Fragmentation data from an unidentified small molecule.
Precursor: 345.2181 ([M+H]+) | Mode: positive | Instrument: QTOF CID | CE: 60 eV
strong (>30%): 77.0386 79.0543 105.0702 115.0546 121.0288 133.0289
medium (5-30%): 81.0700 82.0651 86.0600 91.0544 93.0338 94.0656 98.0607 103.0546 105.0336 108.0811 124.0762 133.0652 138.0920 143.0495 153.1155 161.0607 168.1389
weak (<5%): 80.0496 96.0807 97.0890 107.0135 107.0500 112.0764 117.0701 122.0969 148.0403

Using [M+H]+, the arithmetic 345.2181 - 1.0073 gives 344.2108 Da for M.
Against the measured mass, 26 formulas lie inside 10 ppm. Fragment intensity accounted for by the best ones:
C20H28N2O3 +2.4 ppm, 100%
C15H29ClN6O +4.9 ppm, 79%
C14H29N6O2P +5.4 ppm, 76%
C13H25FN8O2 +6.9 ppm, 76%
Chosen: C20H28N2O3. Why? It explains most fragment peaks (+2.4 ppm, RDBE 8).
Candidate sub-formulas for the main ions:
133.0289 C8H5O2+, loss of C12H24N2O
115.0546 C9H7+, loss of C11H22N2O3
105.0702 C8H9+, loss of C12H20N2O3
79.0543 C6H7+, loss of C14H22N2O3
77.0386 C6H5+, loss of C14H24N2O3; phenyl
Our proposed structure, C=CCOc1ccccc1C(=O)NC1CC(N2CCOCC2)C1(C)C, matches the formula C20H28N2O3.
Because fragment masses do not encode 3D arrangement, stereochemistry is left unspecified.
